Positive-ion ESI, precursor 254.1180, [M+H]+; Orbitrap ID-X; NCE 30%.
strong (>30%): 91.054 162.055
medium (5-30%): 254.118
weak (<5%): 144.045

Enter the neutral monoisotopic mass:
253.1103
What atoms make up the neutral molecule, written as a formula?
C16H15NO2
Annotate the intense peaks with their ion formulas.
162.055 C9H8NO2+; 144.045 C9H6NO+; 91.054 C7H7+
Which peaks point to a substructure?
91.054 = benzyl/tropylium
Proposed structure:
O=C(O)c1cccc2c1CN(Cc1ccccc1)C2
